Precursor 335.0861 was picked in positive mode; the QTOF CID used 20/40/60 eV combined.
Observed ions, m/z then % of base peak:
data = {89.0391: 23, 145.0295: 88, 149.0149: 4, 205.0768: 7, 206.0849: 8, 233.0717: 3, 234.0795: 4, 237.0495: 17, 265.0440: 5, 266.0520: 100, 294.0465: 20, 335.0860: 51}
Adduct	[M+H]+
Precursor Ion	C19H15N2O2S+
Fragments	294.0465 C16H10N2O2S+; 266.0520 C15H10N2OS+; 265.0440 C15H9N2OS+; 89.0391 C7H5+
Formula	C19H14N2O2S
Rdbe	14
Groups	benzene ring, imidazole, thiazole
Smiles	C=CCOc1ccccc1C=c1sc2nc3ccccc3n2c1=O
